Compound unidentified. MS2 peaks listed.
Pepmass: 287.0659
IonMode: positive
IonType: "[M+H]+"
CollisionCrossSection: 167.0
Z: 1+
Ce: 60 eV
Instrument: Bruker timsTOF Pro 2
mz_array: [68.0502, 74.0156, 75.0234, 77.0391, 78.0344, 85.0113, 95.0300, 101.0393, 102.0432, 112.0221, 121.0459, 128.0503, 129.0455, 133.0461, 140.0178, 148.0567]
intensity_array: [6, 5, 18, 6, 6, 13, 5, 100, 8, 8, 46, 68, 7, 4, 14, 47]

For [M+H]+ the neutral molecule weighs 287.0659 - 1.0073 = 286.0586.
Mass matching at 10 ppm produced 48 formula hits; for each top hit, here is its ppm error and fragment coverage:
C12H12F2N2O2S -0.5 ppm, 100%
C15H11FN2OS +3.5 ppm, 98%
C11H11FN2O6 -5.2 ppm, 96%
C12H9F3N2O3 +7.3 ppm, 100%
C12H15FN2OS2 -8.2 ppm, 98%
The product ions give C15H11FN2OS and C12H9F3N2O3 the same support; formula: C15H11FN2OS (+3.5 ppm, RDBE 11).
Subformula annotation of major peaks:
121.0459 C8H6F+, loss of C7H6N2OS
95.0300 C6H4F+, loss of C9H8N2OS
77.0391 C6H5+, loss of C9H7FN2OS; phenyl
75.0234 C6H3+, loss of C9H9FN2OS
74.0156 C6H2+, loss of C9H10FN2OS
Fragment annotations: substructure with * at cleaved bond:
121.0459 *C=Cc1cccc(F)c1
95.0300 *c1cccc(F)c1
77.0391 *c1cccc(*)c1
75.0234 *c1cccc(*)c1
Hence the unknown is Cc1csc2[nH]c(C=Cc3cccc(F)c3)nc(=O)c12, corresponding to C15H11FN2OS.
